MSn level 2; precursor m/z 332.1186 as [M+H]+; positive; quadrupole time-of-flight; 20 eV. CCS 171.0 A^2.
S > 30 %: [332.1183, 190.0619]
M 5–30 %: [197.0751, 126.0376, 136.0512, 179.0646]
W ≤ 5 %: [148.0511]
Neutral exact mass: 331.1103. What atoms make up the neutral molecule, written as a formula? C15H17N5O2S. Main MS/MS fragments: 197.0751 C9H13N2OS+, 190.0619 C9H8N3O2+, 179.0646 C9H11N2S+, 136.0512 C6H6N3O+, 126.0376 C6H8NS+. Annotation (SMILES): O=C(CCn1nc2ccccn2c1=O)NCCCc1nccs1.
